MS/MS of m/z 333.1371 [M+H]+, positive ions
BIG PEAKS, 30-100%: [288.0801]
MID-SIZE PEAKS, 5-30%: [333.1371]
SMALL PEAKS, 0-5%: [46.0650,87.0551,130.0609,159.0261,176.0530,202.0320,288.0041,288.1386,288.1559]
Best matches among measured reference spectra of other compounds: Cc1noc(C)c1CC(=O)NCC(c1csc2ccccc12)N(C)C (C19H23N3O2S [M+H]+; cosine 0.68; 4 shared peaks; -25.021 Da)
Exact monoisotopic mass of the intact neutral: 332.1307
Formulas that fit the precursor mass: C16H20N4O2S (-2.6 ppm), C10H25ClN4O4S (+4.0 ppm), C9H25N4O5PS (+4.5 ppm); 33 CHNOPSFCl formulas within 5 ppm
Candidate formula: C16H20N4O2S
Peak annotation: 288.0801 C14H14N3O2S+
Structure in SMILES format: CN(C)C(CNC(=O)N1CCNC1=O)c1csc2ccccc12
Which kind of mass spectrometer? Orbitrap ID-X
Collision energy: NCE 15
